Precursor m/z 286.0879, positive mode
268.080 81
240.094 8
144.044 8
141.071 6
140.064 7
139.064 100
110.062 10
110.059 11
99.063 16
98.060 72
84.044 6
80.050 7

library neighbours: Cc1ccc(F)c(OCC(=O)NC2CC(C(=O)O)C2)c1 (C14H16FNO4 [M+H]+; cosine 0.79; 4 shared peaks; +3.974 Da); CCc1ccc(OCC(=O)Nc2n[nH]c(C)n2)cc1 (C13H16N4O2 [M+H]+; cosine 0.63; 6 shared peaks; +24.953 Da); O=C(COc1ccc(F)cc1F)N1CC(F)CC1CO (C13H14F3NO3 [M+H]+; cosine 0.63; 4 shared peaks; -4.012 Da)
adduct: [M+H]+
neutral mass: 285.0813
formula: C13H13F2NO4
fragments: 268.080 C13H12F2NO3+; 110.059 C6H8NO+; 98.060 C5H8NO+; 84.044 C4H6NO+; 80.050 C5H6N+
rdbe: 7
smiles: O=C(COc1ccc(F)cc1F)NC1CC(C(=O)O)C1
instrument: Bruker timsTOF Pro 2
collision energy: 20 eV
ccs: 161.4
